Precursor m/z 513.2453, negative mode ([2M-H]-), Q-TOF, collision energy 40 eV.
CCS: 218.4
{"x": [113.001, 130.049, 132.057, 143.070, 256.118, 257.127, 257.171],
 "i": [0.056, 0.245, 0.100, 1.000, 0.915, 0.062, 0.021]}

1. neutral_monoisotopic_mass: 257.1263
2. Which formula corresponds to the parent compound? C12H19NO5
3. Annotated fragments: 256.118 C12H18NO5-, 143.070 C7H11O3-, 130.049 C5H8NO3-
4. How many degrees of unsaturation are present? 4
5. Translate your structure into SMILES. O=C(O)C1COCCN1C(=O)CCC1CCCO1
